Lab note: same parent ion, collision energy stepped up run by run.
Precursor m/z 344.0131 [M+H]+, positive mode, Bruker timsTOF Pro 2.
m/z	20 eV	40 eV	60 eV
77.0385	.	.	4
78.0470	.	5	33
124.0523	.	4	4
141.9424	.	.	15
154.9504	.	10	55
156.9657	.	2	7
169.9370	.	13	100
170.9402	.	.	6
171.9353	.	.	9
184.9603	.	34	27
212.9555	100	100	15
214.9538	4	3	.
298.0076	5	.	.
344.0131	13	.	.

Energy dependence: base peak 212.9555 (C8H6BrO2+) at low CE -> 169.9370 (C6H3BrO+) at high CE.
Q: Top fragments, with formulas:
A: 212.9555 C8H6BrO2+, 184.9603 C7H6BrO+, 169.9370 C6H3BrO+, 154.9504 C6H4Br+, 141.9424 C5H3Br+, 78.0470 C6H6+
Q: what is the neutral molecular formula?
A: C13H14BrNO5
Q: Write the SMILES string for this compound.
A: O=C(O)C1CN(C(=O)c2cc(OC)ccc2Br)CCO1
